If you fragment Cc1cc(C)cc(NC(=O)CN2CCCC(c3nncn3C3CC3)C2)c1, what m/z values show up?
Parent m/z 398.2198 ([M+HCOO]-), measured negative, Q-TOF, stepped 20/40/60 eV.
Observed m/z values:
120.0818 13
122.0721 6
160.0764 2
177.1030 29
312.1820 7
352.2137 100
